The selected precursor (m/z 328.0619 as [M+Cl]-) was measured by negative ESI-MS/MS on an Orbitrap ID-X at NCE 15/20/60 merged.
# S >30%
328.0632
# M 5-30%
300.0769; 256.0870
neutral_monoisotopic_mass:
293.0924
Candidate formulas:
C11H20Cl2F3N (0.0 ppm), C12H12FN5O3 (+0.3 ppm), C9H16ClF4N3O (+2.4 ppm), C6H18Cl2FN7O (-3.0 ppm), C7H12F5N5O2 (+4.7 ppm); 19 CHNOPSFCl formulas within 5 ppm
Which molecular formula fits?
C12H12FN5O3
Looking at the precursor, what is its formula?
C12H12ClFN5O3-
Best-matching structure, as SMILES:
C#CC1(CO)OC(n2cnc3c(N)nc(F)nc32)CC1O
State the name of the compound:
Islatravir
